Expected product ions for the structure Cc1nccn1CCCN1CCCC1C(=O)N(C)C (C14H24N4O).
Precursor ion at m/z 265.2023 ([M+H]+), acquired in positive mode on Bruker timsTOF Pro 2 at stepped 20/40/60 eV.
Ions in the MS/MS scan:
Abundant, 30-100% | 183.150 [C10H19N2O+], 265.202 [C14H25N4O+]
Less abundant, 5-30% | 82.065 [C5H8N+], 98.060 [C5H8NO+], 110.096 [C7H12N+], 126.092 [C7H12NO+], 155.118 [C8H15N2O+], 192.150 [C11H18N3+]
Ion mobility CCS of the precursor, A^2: 157.8
